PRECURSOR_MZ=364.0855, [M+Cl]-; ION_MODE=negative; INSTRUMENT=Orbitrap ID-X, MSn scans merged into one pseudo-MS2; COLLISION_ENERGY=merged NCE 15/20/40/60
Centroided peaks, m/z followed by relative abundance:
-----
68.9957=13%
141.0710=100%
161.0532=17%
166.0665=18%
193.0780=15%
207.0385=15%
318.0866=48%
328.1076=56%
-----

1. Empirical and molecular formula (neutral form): C20H15N3O2
2. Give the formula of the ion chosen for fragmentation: C20H15ClN3O2-
3. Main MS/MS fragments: 328.1076 C20H14N3O2-; 166.0665 C12H8N-; 141.0710 C11H9-
4. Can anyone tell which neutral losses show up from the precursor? ClH (hydrogen chloride) to 328.1076
5. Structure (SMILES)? O=C(Cc1cccc2ccccc12)Nc1cc(-c2ccccn2)no1
6. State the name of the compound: 2-(NAPHTHALEN-1-YL)-N-[3-(PYRIDIN-2-YL)-1,2-OXAZOL-5-YL]ACETAMIDE
